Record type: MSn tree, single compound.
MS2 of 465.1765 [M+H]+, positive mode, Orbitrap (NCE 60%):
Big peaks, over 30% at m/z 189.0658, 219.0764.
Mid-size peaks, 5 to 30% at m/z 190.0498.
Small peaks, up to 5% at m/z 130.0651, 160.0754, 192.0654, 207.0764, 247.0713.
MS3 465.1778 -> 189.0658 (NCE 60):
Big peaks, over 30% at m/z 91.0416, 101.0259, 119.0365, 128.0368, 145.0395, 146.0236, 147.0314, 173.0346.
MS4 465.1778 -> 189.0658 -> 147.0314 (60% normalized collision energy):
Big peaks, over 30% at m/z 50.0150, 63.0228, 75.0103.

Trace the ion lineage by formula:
C24H25N4O6+ -(C14H16N2O4)-> C10H9N2O2+ -(C2H4N)-> C8H5NO2+
Question: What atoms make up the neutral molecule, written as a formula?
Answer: C24H24N4O6
Question: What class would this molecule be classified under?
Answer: Carboxylic acids and derivatives
Question: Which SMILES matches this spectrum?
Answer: COC(=O)C(Cc1c[nH]c2ccccc12)NC(=O)Cn1cnc2cc(OC)c(OC)cc2c1=O
